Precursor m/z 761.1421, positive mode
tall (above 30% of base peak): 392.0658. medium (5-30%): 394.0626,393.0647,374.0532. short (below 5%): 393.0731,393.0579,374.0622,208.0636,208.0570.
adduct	[2M+Na]+
formula	C16H14F3N3O2S
smiles	c1(C(=O)NCc2nc(C(F)(F)F)cs2)ccccc1N1CCCC1=O
name	2-(2-oxopyrrolidin-1-yl)-N-{[4-(trifluoromethyl)-1,3-thiazol-2-yl]methyl}benzamide
instrument	Bruker timsTOF Pro 2
collision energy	60 eV
ccs	244.3
